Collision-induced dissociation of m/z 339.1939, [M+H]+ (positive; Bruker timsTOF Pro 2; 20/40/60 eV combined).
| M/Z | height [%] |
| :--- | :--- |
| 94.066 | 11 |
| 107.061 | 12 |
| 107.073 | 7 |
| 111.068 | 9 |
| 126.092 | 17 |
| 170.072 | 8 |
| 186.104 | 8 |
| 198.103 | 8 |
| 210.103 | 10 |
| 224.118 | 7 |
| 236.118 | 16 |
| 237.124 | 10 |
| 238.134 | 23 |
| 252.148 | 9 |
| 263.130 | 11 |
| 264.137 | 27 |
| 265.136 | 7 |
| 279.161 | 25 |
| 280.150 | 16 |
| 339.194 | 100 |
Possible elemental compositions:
C18H22N6O (+3.3 ppm), C12H24F2N6O3 (-3.5 ppm), C19H27FO4 (-8.0 ppm); 34 CHNOPSFCl formulas within 10 ppm
What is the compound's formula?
C18H22N6O
Major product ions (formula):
238.134 C15H16N3+, 236.118 C15H14N3+, 107.061 C6H7N2+
Give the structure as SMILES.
COC1CN(c2nc3c(cc2C#N)CCCC3)CC1c1cn(C)nn1
